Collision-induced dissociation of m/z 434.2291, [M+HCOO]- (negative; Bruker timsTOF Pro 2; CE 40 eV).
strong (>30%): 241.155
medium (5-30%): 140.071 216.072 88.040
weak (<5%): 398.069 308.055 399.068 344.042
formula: C21H31N3O4
smiles: COCC(=O)N1CCN(C(=O)NCc2ccccc2C)CCC12CCOCC2
name: 7-(2-methoxyacetyl)-N-[(2-methylphenyl)methyl]-3-oxa-7,10-diazaspiro[5.6]dodecane-10-carboxamide
